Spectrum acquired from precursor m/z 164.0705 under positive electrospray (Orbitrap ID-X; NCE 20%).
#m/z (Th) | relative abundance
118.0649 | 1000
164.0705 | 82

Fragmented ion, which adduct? [M+H]+. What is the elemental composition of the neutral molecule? C9H9NO2. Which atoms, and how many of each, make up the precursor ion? C9H10NO2+. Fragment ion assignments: 118.0649 C8H8N+. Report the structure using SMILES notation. O=C(O)C1CNc2ccccc21. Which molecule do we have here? Indoline-3-carboxylic acid.
